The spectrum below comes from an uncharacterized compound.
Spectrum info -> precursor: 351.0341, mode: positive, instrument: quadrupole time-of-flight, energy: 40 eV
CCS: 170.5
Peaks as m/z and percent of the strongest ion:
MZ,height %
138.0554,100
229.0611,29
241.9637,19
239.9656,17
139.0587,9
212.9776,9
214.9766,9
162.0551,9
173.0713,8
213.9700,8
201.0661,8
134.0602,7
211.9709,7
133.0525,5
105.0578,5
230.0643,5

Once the [M+H]+ adduct is accounted for, M = 351.0341 - 1.0073 = 350.0268 Da.
Allowing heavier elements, C15H15BrN2O3 fits at +0.6 ppm (RDBE 9).
Here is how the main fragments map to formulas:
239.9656 C9H7BrNO2+, loss of C6H9NO
229.0611 C12H9N2O3+, loss of C3H7Br
212.9776 C8H8BrNO+, loss of C7H8NO2
211.9709 C8H7BrNO+, loss of C7H9NO2
201.0661 C11H9N2O2+, loss of C4H7BrO
162.0551 C9H8NO2+, loss of C6H8BrNO
138.0554 C7H8NO2+, loss of C8H8BrNO
134.0602 C8H8NO+, loss of C7H8BrNO2
133.0525 C8H7NO+, loss of C7H9BrNO2
Product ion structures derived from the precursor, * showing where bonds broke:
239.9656 *C(=O)N1CCOc2c(Br)cccc21
229.0611 *c1cc(C(=O)N2CCOc3c(*)cccc32)no1
212.9776 *N1CCOc2c(Br)cccc21
211.9709 *N1CCOc2c(Br)cccc21
The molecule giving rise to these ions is C1COc2c(Br)cccc2N1C(=O)c1cc(C(C)C)on1 (C15H15BrN2O3).
